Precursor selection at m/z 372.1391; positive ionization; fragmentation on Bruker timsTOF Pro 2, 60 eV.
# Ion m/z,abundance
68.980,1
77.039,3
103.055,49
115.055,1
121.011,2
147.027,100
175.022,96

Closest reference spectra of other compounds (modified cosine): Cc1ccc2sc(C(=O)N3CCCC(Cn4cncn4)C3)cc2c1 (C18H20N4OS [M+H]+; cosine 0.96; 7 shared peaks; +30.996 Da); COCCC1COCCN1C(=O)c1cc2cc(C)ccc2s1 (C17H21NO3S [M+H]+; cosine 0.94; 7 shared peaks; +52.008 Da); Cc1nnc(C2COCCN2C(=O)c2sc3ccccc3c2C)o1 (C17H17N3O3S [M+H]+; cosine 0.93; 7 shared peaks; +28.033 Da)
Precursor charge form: [M+H]+
Provide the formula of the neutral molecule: C19H21N3O3S
Product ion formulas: 175.022 C10H7OS+; 147.027 C9H7S+
Signature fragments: 77.039 = phenyl
Does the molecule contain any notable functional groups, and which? amide; benzene ring; morpholine; thiophene
Identify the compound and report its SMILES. Cc1ccc2sc(C(=O)N3CCOCC3c3nnc(C(C)C)o3)cc2c1
Which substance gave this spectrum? 4-(5-methyl-1-benzothiophene-2-carbonyl)-3-[5-(propan-2-yl)-1,3,4-oxadiazol-2-yl]morpholine
